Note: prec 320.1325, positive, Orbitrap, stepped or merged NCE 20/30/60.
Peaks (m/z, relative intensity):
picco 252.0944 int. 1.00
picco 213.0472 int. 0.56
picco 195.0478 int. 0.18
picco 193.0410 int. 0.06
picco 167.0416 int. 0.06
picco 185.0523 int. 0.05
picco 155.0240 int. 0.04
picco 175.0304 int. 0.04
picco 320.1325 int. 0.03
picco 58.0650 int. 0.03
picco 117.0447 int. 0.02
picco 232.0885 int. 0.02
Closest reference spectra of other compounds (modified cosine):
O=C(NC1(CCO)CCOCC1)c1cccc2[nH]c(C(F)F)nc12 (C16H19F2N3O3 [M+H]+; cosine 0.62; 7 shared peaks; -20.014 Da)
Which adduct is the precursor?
[M+H]+
Formulas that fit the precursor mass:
C15H15F2N5O (+2.4 ppm), C17H21NO3S (+3.2 ppm), C9H17F4N5O3 (-4.8 ppm); 19 CHNOPSFCl formulas within 5 ppm
Which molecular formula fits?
C15H15F2N5O
Write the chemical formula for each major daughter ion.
252.0944 C12H12F2N3O+; 213.0472 C12H6FN2O+; 175.0304 C9H4FN2O+; 167.0416 C8H5F2N2+; 155.0240 C9H3N2O+
How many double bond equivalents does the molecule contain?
10
Report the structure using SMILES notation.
CN(CCn1cccn1)C(=O)c1cccc2[nH]c(C(F)F)nc12
